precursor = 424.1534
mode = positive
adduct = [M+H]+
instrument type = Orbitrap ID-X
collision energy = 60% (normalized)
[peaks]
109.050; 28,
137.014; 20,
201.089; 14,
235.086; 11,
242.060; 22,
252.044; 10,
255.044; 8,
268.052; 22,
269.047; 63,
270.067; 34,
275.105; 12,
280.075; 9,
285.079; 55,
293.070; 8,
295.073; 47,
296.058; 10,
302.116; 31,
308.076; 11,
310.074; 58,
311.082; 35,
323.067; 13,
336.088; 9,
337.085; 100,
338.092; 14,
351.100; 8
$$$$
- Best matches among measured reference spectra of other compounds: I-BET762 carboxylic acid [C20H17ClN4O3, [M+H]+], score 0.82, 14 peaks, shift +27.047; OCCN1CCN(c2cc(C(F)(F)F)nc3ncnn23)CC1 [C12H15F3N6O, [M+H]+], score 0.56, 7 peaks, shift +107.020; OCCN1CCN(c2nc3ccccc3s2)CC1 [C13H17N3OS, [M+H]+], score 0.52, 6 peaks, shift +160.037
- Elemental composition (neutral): C22H22ClN5O2
- Which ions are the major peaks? 337.085 C18H14ClN4O+; 310.074 C17H13ClN3O+; 285.079 C16H14ClN2O+
- To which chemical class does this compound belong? Benzodiazepines / 1,4-benzodiazepines
- Compound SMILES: CCNC(=O)CC1N=C(c2ccc(Cl)cc2)c2cc(OC)ccc2-n2c(C)nnc21
